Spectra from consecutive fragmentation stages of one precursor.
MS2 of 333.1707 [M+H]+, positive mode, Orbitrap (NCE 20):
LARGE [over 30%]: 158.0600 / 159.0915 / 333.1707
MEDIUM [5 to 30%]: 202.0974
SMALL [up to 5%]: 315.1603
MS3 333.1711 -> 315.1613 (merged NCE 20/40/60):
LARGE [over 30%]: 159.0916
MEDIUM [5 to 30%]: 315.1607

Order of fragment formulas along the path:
C20H21N4O+ -(H2O)-> C20H19N4+
- Which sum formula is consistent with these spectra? C20H20N4O
- Proposed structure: n1(C)cc(C(=O)NCCc2nc3ccccc3n2C)c2ccccc21
